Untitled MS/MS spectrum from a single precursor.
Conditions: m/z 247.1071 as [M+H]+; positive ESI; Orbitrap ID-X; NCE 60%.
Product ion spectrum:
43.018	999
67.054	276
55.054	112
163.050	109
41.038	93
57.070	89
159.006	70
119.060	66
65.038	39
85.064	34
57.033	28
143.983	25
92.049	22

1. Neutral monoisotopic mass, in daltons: 246.1004
2. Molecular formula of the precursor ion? C13H15N2O3+
3. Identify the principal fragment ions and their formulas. 163.050 C8H7N2O2+, 119.060 C7H7N2+, 67.054 C5H7+, 65.038 C5H5+, 57.070 C4H9+, 55.054 C4H7+, 43.018 C2H3O+, 41.038 C3H5+
4. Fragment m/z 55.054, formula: C4H7+
5. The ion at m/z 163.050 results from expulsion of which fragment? C5H8O
6. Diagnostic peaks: 57.070 = butyl cation
7. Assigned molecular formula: C13H14N2O3
8. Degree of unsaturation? 8
9. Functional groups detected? carboxylic acid, benzene ring, imidazole
10. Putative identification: 1-(Oxolan-2-ylmethyl)-1H-1,3-benzodiazole-5-carboxylic acid
11. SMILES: O=C(O)c1ccc2c(c1)ncn2CC1CCCO1
